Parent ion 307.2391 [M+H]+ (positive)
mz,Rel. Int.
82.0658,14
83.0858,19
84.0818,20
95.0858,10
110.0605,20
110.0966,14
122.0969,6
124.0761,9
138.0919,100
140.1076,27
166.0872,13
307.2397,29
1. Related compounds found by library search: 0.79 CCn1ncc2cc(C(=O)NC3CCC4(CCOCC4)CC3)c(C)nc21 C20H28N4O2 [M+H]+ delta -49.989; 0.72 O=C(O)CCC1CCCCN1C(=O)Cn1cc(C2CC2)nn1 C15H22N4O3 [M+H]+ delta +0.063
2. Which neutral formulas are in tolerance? C15H31FN2O3 (-0.2 ppm), C11H30N8S (+1.3 ppm), C16H35O3P (-1.8 ppm), C18H30N2O2 (+3.6 ppm); 10 CHNOPSFCl formulas within 10 ppm
3. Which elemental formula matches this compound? C18H30N2O2
4. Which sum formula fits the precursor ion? C18H31N2O2+
5. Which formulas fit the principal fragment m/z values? 166.0872 C9H12NO2+, 140.1076 C8H14NO+, 138.0919 C8H12NO+, 110.0966 C7H12N+, 110.0605 C6H8NO+, 84.0818 C5H10N+, 83.0858 C6H11+, 82.0658 C5H8N+
6. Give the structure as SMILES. CCc1noc(CC)c1CC(=O)NCC1(CC)CCCCC1
7. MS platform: Bruker timsTOF Pro 2
8. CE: 40 eV
9. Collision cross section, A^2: 183.2
